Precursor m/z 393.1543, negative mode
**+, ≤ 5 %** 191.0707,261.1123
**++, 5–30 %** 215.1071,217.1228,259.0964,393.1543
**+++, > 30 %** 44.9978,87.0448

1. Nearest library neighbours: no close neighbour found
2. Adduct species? [M+HCOO]-
3. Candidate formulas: C13H25N4O5P (-0.5 ppm), C9H22F2N6O6 (-2.3 ppm), C19H24O6 (-3.4 ppm), C11H25FN2O9 (+4.8 ppm); 32 CHNOPSFCl formulas within 5 ppm
4. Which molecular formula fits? C19H24O6
5. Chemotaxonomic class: Prenol lipids / Terpene lactones
6. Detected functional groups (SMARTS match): ester; lactone; ketone; alcohol
7. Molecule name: tagitinin C
8. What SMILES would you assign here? C=C1C(=O)OC2C=C(C)C(=O)C=CC(C)(O)CC(OC(=O)C(C)C)C12
9. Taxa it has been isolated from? Tithonia diversifolia
10. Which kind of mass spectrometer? Orbitrap ID-X
11. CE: NCE 15%
